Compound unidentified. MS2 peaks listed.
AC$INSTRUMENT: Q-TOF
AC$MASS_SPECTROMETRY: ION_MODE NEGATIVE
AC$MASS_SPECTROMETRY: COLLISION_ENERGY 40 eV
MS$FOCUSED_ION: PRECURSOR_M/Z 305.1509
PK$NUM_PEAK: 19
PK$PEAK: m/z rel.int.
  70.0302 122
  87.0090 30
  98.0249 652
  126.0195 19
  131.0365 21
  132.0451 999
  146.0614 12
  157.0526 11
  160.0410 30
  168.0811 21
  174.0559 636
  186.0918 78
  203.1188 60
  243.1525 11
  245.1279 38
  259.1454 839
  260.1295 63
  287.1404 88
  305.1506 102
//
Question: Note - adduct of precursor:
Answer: [M-H]-
Question: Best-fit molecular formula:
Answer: C16H22N2O4
Question: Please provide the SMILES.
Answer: CC(O)(CNC(=O)c1ccccc1N1CCCCC1)C(=O)O
